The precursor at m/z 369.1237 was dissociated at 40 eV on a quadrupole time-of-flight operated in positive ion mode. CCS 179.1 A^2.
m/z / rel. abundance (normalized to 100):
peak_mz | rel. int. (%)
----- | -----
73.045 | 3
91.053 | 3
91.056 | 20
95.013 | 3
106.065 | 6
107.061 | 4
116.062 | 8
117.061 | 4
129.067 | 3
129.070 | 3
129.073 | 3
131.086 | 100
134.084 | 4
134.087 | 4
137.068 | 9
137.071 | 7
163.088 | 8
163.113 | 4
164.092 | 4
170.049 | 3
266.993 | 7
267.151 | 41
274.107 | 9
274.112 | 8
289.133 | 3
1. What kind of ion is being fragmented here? [M+Na]+
2. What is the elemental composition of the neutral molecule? C18H22N2O3S
3. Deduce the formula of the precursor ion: C18H22N2NaO3S+
4. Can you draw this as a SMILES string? COc1cc(NC2CC(c3ccccc3)C2)ccc1NS(C)(=O)=O
5. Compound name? N-{2-methoxy-4-[(3-phenylcyclobutyl)amino]phenyl}methanesulfonamide
